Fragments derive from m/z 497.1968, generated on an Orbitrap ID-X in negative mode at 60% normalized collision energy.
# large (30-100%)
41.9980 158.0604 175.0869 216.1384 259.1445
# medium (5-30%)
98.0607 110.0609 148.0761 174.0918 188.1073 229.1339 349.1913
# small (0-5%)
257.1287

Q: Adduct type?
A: [M+Cl]-
Q: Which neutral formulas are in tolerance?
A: C26H30N4O4 (+1.5 ppm), C23H37ClF2N2OS (-2.0 ppm), C20H37F3O6S (+2.4 ppm); 84 CHNOPSFCl formulas within 5 ppm
Q: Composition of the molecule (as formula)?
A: C26H30N4O4
Q: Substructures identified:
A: amide, imide, urea, benzene ring, piperidine
Q: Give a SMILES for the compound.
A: Cc1cc(C)cc(C(=O)N2CCCC(C(=O)NCc3cccc(C4(C)NC(=O)NC4=O)c3)C2)c1
